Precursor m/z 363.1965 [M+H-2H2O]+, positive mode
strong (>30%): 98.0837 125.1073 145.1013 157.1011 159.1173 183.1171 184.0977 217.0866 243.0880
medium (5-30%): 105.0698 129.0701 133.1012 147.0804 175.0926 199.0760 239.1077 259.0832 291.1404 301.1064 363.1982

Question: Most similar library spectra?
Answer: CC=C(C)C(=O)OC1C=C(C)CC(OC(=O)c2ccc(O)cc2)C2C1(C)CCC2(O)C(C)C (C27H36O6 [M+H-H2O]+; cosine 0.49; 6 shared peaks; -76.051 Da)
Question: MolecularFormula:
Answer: C24H30O5
Question: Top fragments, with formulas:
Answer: 217.0866 C13H13O3+, 157.1011 C12H13+, 145.1013 C11H13+
Question: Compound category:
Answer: Lipids and lipid-like molecules > Fatty Acyls > Fatty alcohols
Question: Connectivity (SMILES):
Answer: CC#CCC(C)C(O)C=CC1C(O)CC2Oc3c(CCCC(=O)O)cccc3C21
Question: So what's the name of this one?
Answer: beraprost
Question: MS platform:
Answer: Orbitrap ID-X
Question: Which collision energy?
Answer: NCE 30%
